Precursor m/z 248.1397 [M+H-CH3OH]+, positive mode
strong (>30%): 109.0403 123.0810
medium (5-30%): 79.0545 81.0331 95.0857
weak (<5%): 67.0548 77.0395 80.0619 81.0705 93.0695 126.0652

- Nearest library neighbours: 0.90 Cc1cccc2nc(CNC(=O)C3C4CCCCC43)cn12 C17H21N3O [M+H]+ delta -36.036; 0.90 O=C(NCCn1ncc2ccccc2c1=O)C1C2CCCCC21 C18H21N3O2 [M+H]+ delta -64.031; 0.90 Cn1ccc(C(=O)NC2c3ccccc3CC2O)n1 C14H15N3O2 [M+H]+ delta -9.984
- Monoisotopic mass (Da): 279.1583
- Candidate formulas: C14H21N3O3 (+1.2 ppm), C8H22N7O2P (+4.9 ppm), C12H18FN7 (-7.6 ppm), C12H20F3N3O (+10.0 ppm); 11 CHNOPSFCl formulas within 10 ppm
- Which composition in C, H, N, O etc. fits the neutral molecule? C14H21N3O3
- Seeing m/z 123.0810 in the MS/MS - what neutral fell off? C5H7N3O
- Annotated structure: C(=O)(NC1(CC(=O)OC)CCCCC1)c1cnn(C)c1
- Name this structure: methyl 2-[1-(1-methyl-1H-pyrazole-4-amido)cyclohexyl]acetate
- Instrument: Bruker timsTOF Pro 2
- Collision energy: 40 eV
- CCS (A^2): 156.0
